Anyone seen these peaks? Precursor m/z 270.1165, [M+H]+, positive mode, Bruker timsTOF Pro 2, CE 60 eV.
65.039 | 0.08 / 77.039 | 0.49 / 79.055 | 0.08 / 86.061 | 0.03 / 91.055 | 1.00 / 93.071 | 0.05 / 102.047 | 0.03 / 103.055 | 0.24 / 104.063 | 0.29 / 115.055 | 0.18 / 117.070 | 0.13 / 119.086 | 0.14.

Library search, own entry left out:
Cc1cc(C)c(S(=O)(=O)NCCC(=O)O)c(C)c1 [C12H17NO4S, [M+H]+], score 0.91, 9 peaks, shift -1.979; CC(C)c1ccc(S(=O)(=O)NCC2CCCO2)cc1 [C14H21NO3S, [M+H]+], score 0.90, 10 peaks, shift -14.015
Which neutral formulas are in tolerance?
C13H19NO3S (+2.4 ppm), C8H20ClN5OS (+5.6 ppm), C11H16FN5S (-6.8 ppm), C9H19NO8 (-6.8 ppm); 15 CHNOPSFCl formulas within 10 ppm
Identify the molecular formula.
C13H19NO3S
Elemental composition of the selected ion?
C13H20NO3S+
SMILES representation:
N1(S(=O)(=O)c2c(C)cc(C)cc2C)CCOCC1
